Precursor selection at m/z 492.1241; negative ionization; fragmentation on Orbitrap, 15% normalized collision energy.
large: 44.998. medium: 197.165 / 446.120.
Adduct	[M+HCOO]-
Neutral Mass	447.1270
Formula	C20H26BrN5O2
Fragments	446.120 C20H25BrN5O2-, 197.165 C11H21N2O-
Smiles	c1(C(=O)N2CCCC(C(=O)NC(C)CCC)C2)ccc(Br)cc1-n1cncn1
